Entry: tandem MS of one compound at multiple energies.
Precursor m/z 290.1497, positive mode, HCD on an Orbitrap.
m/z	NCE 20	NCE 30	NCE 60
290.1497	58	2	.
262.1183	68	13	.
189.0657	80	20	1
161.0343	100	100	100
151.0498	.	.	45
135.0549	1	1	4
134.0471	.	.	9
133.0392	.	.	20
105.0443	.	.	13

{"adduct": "[M+H]+", "fragments": "262.1183 C13H16N3O3+; 189.0657 C10H9N2O2+; 161.0343 C8H5N2O2+; 133.0392 C7H5N2O+; 105.0443 C6H5N2+", "formula": "C15H19N3O3", "smiles": "c1cc2nc(OCC)[nH]c2cc1C(=O)NCC1CCCO1"}
